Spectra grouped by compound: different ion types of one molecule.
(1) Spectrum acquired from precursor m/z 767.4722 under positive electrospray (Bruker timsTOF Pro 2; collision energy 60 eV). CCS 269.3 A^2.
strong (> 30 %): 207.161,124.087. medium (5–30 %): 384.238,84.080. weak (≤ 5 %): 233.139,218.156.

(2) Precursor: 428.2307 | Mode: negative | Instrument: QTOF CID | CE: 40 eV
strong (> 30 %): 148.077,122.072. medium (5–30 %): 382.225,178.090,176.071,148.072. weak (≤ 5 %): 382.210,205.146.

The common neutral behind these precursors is 383.2325 from 767.4722 as [2M+H]+; 383.2325 from 428.2307 as [M+HCOO]-.
Which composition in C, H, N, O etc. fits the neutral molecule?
C21H29N5O2
MS2 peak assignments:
from the [M+HCOO]- precursor, 382.225 C21H28N5O2-, 205.146 C11H17N4-, 176.071 C10H10NO2-, 148.077 C9H10NO-, 122.072 C6H8N3-
Which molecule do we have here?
N-[(3-ethoxyphenyl)methyl]-2-{5H,6H,7H,8H-[1,2,4]triazolo[4,3-a]pyridin-3-yl}piperidine-1-carboxamide
Connectivity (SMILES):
CCOc1cccc(CNC(=O)N2CCCCC2c2nnc3n2CCCC3)c1
